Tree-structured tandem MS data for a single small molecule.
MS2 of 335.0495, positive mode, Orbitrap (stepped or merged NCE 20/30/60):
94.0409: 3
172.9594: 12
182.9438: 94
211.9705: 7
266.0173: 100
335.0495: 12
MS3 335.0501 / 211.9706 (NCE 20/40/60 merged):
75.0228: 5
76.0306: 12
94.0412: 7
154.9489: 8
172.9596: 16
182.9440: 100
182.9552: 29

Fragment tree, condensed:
C14H16BrN4O+, minus C6H9N3 gives C8H7BrNO+
Adduct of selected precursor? [M+H]+. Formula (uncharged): C14H15BrN4O. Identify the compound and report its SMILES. O=C(c1cccc(Br)c1)N1CCC(n2ccnn2)CC1.
